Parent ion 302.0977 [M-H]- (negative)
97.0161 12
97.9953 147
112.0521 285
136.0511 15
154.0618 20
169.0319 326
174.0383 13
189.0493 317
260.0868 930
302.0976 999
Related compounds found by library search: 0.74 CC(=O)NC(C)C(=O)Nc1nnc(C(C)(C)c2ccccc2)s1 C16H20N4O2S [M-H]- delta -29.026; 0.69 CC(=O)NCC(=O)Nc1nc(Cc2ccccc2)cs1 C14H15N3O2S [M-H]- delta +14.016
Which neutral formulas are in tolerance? C10H20F3N3S2 (-0.3 ppm), C13H11F2N7 (+1.9 ppm), C15H17N3O2S (+2.7 ppm), C11H17N3O7 (-5.5 ppm), C12H13N7O3 (-9.9 ppm); 44 CHNOPSFCl formulas within 10 ppm
Identify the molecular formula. C15H17N3O2S
Top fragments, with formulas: 260.0868 C13H14N3OS-; 189.0493 C10H9N2S-; 97.9953 C3H2N2S-
What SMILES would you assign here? CC(=O)N(C)CC(=O)Nc1nc(Cc2ccccc2)cs1
MS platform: Bruker timsTOF Pro 2
Which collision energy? stepped 20/40/60 eV
Collision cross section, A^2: 179.3
